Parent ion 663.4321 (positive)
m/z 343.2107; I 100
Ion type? [2M+Na]+. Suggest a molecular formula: C17H28N4O2. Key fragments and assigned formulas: 343.2107 C17H28N4NaO2+. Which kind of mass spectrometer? Bruker timsTOF Pro 2. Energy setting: 40 eV. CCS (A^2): 250.5.
